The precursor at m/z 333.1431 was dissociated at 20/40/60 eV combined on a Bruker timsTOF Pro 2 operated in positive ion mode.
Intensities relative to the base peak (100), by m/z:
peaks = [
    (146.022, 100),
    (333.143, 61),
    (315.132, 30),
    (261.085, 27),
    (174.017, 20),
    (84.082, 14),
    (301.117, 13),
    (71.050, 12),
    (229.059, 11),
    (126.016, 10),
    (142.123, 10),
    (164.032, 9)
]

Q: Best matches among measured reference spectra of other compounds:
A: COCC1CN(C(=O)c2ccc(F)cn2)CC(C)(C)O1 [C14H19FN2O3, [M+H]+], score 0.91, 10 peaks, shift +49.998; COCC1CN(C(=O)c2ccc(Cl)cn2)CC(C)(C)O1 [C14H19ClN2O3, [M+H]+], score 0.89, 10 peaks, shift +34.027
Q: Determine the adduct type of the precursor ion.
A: [M+H]+
Q: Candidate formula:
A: C15H19F3N2O3
Q: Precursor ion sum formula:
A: C15H20F3N2O3+
Q: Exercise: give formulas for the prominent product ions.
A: 315.132 C15H18F3N2O2+, 301.117 C14H16F3N2O2+, 261.085 C11H12F3N2O2+, 229.059 C10H8F3N2O+, 174.017 C7H3F3NO+, 146.022 C6H3F3N+, 84.082 C5H10N+, 71.050 C4H7O+
Q: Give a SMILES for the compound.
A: C(OC)C1CN(C(=O)c2ccc(C(F)(F)F)cn2)CC(C)(C)O1
